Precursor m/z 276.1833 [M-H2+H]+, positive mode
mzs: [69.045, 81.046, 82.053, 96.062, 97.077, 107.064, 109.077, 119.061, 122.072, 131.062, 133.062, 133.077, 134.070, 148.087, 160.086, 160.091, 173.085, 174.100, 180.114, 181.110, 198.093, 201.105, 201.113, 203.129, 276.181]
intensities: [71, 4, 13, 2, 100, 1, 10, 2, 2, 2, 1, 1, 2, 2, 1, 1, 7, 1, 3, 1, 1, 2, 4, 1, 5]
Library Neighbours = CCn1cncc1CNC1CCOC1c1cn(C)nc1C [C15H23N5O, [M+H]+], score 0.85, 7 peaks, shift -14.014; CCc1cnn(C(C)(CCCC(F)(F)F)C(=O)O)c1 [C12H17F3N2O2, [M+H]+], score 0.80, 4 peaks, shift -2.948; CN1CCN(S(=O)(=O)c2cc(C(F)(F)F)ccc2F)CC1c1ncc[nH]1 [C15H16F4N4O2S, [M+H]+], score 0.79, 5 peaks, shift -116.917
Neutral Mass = 277.1903
Formula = C14H23N5O
Fragments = 201.113 C11H13N4+; 173.085 C9H9N4+; 109.077 C6H9N2+; 97.077 C5H9N2+; 82.053 C4H6N2+; 81.046 C4H5N2+; 69.045 C3H5N2+
Groups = methoxy; imidazole; pyrazole
Smiles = CCn1ccnc1CNc1c(C)nn(CCOC)c1C
Name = N-[(1-ethyl-1H-imidazol-2-yl)methyl]-1-(2-methoxyethyl)-3,5-dimethyl-1H-pyrazol-4-amine
Instrument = Bruker timsTOF Pro 2
Collision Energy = 40 eV
Ccs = 170.6
